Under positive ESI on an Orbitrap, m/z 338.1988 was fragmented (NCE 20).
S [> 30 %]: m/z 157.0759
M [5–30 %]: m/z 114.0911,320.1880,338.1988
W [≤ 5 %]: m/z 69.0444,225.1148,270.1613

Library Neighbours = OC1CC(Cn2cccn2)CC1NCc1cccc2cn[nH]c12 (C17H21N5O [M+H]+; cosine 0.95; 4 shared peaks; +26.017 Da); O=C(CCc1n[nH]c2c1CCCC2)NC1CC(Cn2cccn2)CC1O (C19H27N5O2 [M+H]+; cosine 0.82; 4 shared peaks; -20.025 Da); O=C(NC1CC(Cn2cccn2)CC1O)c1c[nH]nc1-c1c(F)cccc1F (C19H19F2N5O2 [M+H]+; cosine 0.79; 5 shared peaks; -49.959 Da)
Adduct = [M+H]+
Formula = C19H23N5O
Precursor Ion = C19H24N5O+
Fragments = 320.1880 C19H22N5+, 157.0759 C10H9N2+, 114.0911 C6H12NO+
Rdbe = 11
Smiles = OC1CC(Cn2cccn2)CC1NCc1ccnn1-c1ccccc1
Name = rac-(1R,2R)-2-{[(1-phenyl-1H-pyrazol-5-yl)methyl]amino}-4-[(1H-pyrazol-1-yl)methyl]cyclopentan-1-ol
